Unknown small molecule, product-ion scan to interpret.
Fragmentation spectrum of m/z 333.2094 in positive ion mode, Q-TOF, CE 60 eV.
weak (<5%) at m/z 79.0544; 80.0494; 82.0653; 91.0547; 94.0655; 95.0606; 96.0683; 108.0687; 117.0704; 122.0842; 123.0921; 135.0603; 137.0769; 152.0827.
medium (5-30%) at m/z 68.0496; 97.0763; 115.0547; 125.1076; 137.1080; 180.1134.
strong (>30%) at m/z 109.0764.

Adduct [M+H]+ -> M = 333.2094 - 1.0073 = 332.2021 Da
For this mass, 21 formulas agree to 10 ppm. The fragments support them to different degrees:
C18H25FN4O +2.7 ppm, 100%
C11H22F2N10 +7.3 ppm, 97%
C15H29FN4OS -7.5 ppm, 96%
With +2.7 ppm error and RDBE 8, C18H25FN4O fits the fragments better than the alternatives.
Interpretation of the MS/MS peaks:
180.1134 C9H14N3O+, loss of C9H12FN
152.0827 C7H10N3O+, loss of C11H16FN
137.0769 C9H10F+, loss of C9H16N4O
125.1076 C7H13N2+, loss of C11H13FN2O
123.0921 C7H11N2+, loss of C11H15FN2O
115.0547 C9H7+, loss of C9H19FN4O
109.0764 C6H9N2+, loss of C12H17FN2O
97.0763 C5H9N2+, loss of C13H17FN2O
95.0606 C5H7N2+, loss of C13H19FN2O
Annotated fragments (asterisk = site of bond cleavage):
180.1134 *C(=O)NCc1c(C)nn(CC)c1C
152.0827 *C(=O)NCc1c(C)nn(*)c1C
137.0769 *C(C)c1ccc(F)c(C)c1
125.1076 *c1c(C)nn(CC)c1C
Final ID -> CCn1nc(C)c(CNC(=O)NC(C)c2ccc(F)c(C)c2)c1C | C18H25FN4O
